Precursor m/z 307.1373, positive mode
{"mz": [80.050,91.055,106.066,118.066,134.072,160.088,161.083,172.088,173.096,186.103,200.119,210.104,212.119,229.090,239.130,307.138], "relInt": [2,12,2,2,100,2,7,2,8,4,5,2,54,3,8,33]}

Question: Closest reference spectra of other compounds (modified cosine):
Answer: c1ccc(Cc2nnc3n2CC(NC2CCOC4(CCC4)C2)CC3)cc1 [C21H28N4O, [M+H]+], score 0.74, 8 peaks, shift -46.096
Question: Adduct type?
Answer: [M+H]+
Question: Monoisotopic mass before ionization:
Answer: 306.1292
Question: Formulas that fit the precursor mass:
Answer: C15H16F2N4O (+2.6 ppm), C13H22O8 (-4.7 ppm), C12H22F4O2S (+7.7 ppm), C14H18N4O4 (-9.1 ppm); 33 CHNOPSFCl formulas within 10 ppm
Question: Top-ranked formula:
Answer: C15H16F2N4O
Question: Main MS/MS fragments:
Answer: 229.090 C9H11F2N4O+
Question: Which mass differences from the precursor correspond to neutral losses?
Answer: C6H6 (benzene) to 229.090
Question: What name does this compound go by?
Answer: N-{3-benzyl-5H,6H,7H,8H-[1,2,4]triazolo[4,3-a]pyridin-6-yl}-2,2-difluoroacetamide
Question: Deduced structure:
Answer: O=C(NC1CCc2nnc(Cc3ccccc3)n2C1)C(F)F
Question: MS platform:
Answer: Bruker timsTOF Pro 2
Question: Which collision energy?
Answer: 40 eV
Question: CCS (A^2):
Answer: 167.9
